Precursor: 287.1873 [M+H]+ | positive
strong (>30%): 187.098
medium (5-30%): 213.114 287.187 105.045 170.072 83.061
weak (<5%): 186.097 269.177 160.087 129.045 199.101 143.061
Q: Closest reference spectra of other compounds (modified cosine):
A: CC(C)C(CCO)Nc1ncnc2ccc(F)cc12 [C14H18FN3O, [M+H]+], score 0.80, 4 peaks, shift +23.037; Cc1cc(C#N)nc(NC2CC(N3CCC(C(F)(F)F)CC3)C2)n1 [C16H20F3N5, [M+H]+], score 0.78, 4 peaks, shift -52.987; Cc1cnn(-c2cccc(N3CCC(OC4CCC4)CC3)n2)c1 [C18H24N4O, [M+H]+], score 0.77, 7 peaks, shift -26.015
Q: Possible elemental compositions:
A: C8H24ClFN8 (+1.3 ppm), C16H22N4O (+2.3 ppm), C16H30S2 (+4.0 ppm), C15H27ClN2O (-4.1 ppm), C9H19FN10 (+7.7 ppm); 11 CHNOPSFCl formulas within 10 ppm
Q: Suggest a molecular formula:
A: C16H22N4O
Q: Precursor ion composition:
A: C16H23N4O+
Q: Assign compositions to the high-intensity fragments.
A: 213.114 C12H13N4+; 187.098 C10H11N4+; 170.072 C10H8N3+
Q: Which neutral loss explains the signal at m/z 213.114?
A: C4H10O
Q: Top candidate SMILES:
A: Cc1cc(NC(CO)CC(C)C)nc(-c2ccncc2)n1
Q: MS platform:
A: Bruker timsTOF Pro 2
Q: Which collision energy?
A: 40 eV
Q: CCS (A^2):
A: 177.8
